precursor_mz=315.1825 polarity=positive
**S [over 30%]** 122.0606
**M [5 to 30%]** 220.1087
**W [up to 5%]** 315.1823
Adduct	[M+H]+
Candidate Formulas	C9H24ClFN8O (+2.1 ppm), C17H22N4O2 (+3.0 ppm), C12H23ClN8 (+5.7 ppm); 28 CHNOPSFCl formulas within 10 ppm
Formula	C17H22N4O2
Precursor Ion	C17H23N4O2+
Fragments	220.1087 C11H14N3O2+; 122.0606 C7H8NO+
Groups	amide; piperidine
Smiles	Cc1nnc(C2CC23CCN(C(=O)c2c(C)ccn2C)CC3)o1
Instrument	Bruker timsTOF Pro 2
Collision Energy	20 eV
Ccs	170.1
